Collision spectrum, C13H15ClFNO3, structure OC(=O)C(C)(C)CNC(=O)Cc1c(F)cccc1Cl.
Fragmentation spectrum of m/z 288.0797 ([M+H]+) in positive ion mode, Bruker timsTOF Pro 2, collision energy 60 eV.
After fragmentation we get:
{107.030, 15%}
{108.038, 8%}
{123.000, 3%}
{143.007, 100%}
Collision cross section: 158.5
